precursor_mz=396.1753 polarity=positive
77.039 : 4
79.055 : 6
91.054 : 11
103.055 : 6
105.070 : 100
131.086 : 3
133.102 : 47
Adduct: [M+H]+. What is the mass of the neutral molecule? 395.1667. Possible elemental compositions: C17H20F3N7O (-0.3 ppm), C11H28ClF2N7O2S (-0.4 ppm), C22H25N3O2S (+3.2 ppm), C10H27ClFN7O6 (-3.8 ppm), C16H22FN7O4 (-9.4 ppm); 101 CHNOPSFCl formulas within 10 ppm. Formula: C22H25N3O2S. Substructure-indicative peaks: 91.054 = benzyl/tropylium, 77.039 = phenyl. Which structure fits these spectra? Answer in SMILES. C(C)c1ccc(C(C)NC(=O)CSCc2nc(-c3ccccc3C)no2)cc1. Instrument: Bruker timsTOF Pro 2. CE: 60 eV. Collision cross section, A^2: 198.6.
